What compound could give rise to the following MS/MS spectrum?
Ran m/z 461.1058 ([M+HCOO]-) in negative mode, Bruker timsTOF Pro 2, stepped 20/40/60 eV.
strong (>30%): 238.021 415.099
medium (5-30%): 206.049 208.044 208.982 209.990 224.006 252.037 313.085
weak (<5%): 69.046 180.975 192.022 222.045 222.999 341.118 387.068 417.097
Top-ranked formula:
C20H21ClN4O2S
Best-matching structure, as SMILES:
CCn1c(SCC(=O)NCc2ccc(OC)cc2)nnc1-c1ccc(Cl)cc1
